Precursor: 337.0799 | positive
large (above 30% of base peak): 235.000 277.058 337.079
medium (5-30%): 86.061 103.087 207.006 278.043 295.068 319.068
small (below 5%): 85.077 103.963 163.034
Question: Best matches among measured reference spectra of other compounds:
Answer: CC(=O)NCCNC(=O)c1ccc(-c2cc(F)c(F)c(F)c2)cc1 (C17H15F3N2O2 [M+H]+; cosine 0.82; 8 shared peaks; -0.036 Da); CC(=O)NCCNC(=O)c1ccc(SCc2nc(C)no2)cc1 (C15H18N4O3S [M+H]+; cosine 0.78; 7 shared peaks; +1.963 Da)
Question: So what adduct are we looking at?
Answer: [M+H]+
Question: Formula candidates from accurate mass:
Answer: C22H12N2S (+1.5 ppm), C13H21ClN2O2S2 (-2.0 ppm), C14H16N4O2S2 (+3.4 ppm), C10H14ClFN6O4 (-6.8 ppm), C11H9F5N6O (-9.5 ppm); 110 CHNOPSFCl formulas within 10 ppm
Question: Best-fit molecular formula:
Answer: C14H16N4O2S2
Question: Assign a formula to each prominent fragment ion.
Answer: 319.068 C14H15N4OS2+; 278.043 C12H12N3OS2+; 277.058 C12H13N4S2+; 235.000 C10H7N2OS2+; 103.087 C4H11N2O+
Question: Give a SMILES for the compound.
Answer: CC(=O)NCCNC(=O)CSc1nc(-c2ccccc2)ns1
Question: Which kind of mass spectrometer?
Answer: Bruker timsTOF Pro 2
Question: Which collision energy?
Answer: 20 eV
Question: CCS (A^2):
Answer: 178.2
